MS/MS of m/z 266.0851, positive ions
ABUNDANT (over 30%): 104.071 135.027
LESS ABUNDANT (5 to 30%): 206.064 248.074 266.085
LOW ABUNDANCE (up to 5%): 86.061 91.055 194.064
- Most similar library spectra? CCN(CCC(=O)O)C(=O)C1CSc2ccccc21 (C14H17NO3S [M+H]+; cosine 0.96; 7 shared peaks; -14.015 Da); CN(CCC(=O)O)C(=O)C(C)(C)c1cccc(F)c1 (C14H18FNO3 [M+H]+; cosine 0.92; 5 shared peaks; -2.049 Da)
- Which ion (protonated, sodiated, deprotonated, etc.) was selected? [M+H]+
- neutral_monoisotopic_mass: 265.0773
- Which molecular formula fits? C13H15NO3S
- Fragment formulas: 248.074 C13H14NO2S+; 206.064 C11H12NOS+; 135.027 C8H7S+; 104.071 C4H10NO2+; 86.061 C4H8NO+
- State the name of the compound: 3-[1-(2,3-dihydro-1-benzothiophen-3-yl)-N-methylformamido]propanoic acid
- Deduced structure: CN(CCC(=O)O)C(=O)C1CSc2ccccc21
- Instrument: Bruker timsTOF Pro 2
- Collision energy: 20 eV
- Collision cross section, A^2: 154.9
